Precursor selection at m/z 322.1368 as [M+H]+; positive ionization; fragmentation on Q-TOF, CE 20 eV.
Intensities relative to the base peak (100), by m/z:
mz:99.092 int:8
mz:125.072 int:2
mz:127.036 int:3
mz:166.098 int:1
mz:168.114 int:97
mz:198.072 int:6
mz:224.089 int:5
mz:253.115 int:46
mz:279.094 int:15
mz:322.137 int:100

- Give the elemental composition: C16H17F2N3O2
- Name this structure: 2-(2,3-difluorophenyl)-1-{4-[(1,2-oxazol-3-yl)methyl]piperazin-1-yl}ethan-1-one
- Proposed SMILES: O=C(Cc1cccc(F)c1F)N1CCN(Cc2ccon2)CC1
